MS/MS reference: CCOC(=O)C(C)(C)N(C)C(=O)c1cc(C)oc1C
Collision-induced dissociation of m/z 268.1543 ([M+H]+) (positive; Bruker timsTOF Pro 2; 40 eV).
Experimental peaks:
81.0339|12, 95.0493|3, 123.0446|100, 135.1175|21, 206.1547|6
